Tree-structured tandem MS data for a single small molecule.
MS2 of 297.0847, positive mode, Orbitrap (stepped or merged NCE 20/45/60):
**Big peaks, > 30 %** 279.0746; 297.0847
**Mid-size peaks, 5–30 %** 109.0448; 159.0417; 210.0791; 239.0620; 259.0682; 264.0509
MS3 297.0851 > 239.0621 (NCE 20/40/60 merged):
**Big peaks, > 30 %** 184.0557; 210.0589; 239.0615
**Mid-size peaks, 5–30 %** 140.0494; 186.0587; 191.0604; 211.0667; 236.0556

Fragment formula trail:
C14H12F3N2O2+ -(F2H4O)-> C14H8FN2O+
Question: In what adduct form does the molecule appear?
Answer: [M+H]+
Question: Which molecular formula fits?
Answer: C14H11F3N2O2
Question: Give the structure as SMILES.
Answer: Cc1c(Nc2ncccc2C(=O)O)cccc1C(F)(F)F
Question: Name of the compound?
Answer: Flunixin
